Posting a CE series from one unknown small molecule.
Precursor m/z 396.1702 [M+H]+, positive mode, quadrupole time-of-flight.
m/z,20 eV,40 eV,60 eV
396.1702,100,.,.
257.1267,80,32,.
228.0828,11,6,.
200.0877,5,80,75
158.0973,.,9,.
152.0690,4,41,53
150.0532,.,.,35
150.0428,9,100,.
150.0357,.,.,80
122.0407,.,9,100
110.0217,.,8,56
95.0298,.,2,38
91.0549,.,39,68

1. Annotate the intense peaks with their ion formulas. 228.0828 C14H11FNO+; 152.0690 C6H9F3N+; 150.0532 C6H7F3N+; 150.0428 C5H5F3N2+; 150.0357 C8H5FNO+; 110.0217 C3H3F3N+
2. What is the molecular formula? C20H21F4N3O
3. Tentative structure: O=C(Nc1ccc(F)cc1)C(NC1CCN(CC(F)(F)F)C1)c1ccccc1
4. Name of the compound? N-(4-fluorophenyl)-2-phenyl-2-{[1-(2,2,2-trifluoroethyl)pyrrolidin-3-yl]amino}acetamide
